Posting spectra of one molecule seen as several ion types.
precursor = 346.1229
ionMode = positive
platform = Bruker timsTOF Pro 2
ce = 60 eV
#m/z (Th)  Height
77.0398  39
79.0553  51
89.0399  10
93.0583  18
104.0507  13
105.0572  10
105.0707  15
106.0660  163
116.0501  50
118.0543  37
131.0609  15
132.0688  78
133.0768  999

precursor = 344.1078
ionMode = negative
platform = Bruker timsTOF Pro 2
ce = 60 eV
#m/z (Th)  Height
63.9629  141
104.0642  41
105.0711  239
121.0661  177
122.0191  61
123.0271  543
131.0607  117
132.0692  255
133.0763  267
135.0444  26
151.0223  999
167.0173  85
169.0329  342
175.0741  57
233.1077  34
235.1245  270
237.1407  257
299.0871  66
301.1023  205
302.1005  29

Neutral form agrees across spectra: 345.1156 from 346.1229 as [M+H]+, 345.1151 from 344.1078 as [M-H]-.
formula: C17H19N3O3S
fragments: from the [M-H]- precursor, 169.0329 C8H9O2S-, 151.0223 C8H7OS-, 133.0763 C8H9N2-, 132.0692 C8H8N2-, 123.0271 C7H7S-
smiles: C(N)(=O)N1CCc2cc(NS(=O)(=O)c3cc(C)ccc3C)ccc21
